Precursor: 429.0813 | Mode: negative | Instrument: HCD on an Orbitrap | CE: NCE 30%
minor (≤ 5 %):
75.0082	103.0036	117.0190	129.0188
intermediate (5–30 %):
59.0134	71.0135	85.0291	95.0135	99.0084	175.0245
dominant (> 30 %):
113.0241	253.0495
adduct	[M-H]-
neutral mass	430.0900
candidate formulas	C10H17ClF6N8S (-0.9 ppm), C10H22F3N4O7PS (-3.1 ppm), C21H18O10 (-3.3 ppm), C15H23Cl2F2N4O2P (-4.2 ppm), C19H19N4O4PS (+4.9 ppm); 163 CHNOPSFCl formulas within 5 ppm
formula	C21H18O10
precursor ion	C21H17O10-
fragments	253.0495 C15H9O4-; 113.0241 C5H5O3-; 85.0291 C4H5O2-
neutral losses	C6H8O6 (an anhydro-hexuronic acid) to 253.0495
np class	Shikimates and Phenylpropanoids > Flavonoids > Flavones
smiles	O=C(O)C1OC(Oc2cc(O)c3c(=O)cc(-c4ccccc4)oc3c2)C(O)C(O)C1O
name	Chrysin 7-glucuronide
reported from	Scutellaria comosa, Scutellaria schachristanica, Scutellaria scandens, among others
